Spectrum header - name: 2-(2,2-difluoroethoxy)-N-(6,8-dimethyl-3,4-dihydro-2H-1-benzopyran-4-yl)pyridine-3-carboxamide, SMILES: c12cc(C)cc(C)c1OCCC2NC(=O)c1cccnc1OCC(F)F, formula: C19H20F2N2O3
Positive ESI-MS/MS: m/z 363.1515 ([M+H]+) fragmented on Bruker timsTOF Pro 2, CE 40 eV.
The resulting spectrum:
strong (>30%): 161.096 [C11H13O+] 133.101 [C10H13+]
medium (5-30%): 186.036 [C8H6F2NO2+] 146.073 [C10H10O+] 143.086 [C11H11+] 105.070 [C8H9+]
weak (<5%): 131.086 [C10H11+] 119.086 [C9H11+]
CCS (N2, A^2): 181.2
